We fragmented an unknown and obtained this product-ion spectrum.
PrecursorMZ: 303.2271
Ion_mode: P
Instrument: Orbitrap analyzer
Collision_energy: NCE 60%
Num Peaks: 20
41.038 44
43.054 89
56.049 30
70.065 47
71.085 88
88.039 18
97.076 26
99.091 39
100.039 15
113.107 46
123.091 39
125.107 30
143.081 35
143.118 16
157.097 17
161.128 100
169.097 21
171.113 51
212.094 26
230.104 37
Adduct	[M+H]+
Formula	C15H30N2O4
Smiles	CCOC(=O)N1CCN(CC(O)COC(C)(C)CC)CC1
